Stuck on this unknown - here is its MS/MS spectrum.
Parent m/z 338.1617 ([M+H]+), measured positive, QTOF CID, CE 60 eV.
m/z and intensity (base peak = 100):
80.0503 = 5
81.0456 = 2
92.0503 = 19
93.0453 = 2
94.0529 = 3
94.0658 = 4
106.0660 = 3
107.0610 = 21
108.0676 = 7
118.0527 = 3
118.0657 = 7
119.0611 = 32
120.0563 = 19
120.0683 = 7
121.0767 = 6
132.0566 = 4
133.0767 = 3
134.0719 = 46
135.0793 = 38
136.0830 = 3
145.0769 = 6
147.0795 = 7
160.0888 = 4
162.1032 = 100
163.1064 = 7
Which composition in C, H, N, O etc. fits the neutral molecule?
C18H19N5O2
Which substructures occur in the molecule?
amide, lactam, tertiary amine, benzene ring, pyrimidine
Output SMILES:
C1c2ncncc2CCN1C(C)C(=O)N1CC(=O)Nc2ccccc21
Name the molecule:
4-(2-{5H,6H,7H,8H-pyrido[3,4-d]pyrimidin-7-yl}propanoyl)-1,2,3,4-tetrahydroquinoxalin-2-one
